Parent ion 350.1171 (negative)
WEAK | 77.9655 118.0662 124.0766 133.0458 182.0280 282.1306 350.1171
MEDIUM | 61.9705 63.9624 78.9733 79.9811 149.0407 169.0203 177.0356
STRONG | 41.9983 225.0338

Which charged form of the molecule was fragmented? [M-H]-. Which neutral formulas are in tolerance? C11H21F4N3O3S (+1.1 ppm), C15H23ClFNO5 (-1.4 ppm), C16H21N3O4S (-2.6 ppm), C16H18FN3O5 (+3.8 ppm), C16H27ClFNS2 (-3.9 ppm); 39 CHNOPSFCl formulas within 5 ppm. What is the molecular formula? C16H21N3O4S. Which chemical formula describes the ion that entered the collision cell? C16H20N3O4S-. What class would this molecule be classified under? Benzene and substituted derivatives / Benzenesulfonamides. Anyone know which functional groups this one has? imide; sulfonamide; urea; benzene ring. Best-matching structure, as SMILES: CCC1=C(C)CN(C(=O)NCCc2ccc(S(N)(=O)=O)cc2)C1=O. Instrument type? Orbitrap ID-X, MSn scans merged into one pseudo-MS2. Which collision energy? stepped or merged NCE 20/30/40/60.
